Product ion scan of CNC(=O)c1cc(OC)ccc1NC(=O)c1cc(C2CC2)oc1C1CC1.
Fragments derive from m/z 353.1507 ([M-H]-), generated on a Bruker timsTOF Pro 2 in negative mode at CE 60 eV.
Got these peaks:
78.034,12;
106.029,32;
107.037,100;
118.030,15;
120.045,13;
134.025,62;
147.081,43;
163.051,70;
164.058,56;
190.038,71;
191.045,49;
196.039,18;
210.055,15;
235.050,16;
236.059,19;
250.074,23;
266.076,14;
291.076,26;
305.093,13;
306.100,12
CCS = 206.6
